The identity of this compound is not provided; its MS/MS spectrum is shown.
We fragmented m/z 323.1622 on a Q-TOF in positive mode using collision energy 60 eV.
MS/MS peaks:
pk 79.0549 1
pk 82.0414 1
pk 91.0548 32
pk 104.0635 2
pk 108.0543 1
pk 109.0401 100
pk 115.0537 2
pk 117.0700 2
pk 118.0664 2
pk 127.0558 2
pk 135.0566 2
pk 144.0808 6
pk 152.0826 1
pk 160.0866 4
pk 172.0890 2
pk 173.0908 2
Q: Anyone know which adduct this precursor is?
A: [M+H]+
Q: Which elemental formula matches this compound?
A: C17H18N6O
Q: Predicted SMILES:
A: Cc1cc(C(=O)N2CCn3c(Cc4ccccc4)nnc3C2)[nH]n1
